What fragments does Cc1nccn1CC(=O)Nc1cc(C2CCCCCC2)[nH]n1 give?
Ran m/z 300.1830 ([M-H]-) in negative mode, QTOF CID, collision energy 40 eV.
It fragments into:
93.047,15 121.041,28 178.135,47 204.115,100 300.184,7
CCS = 184.0
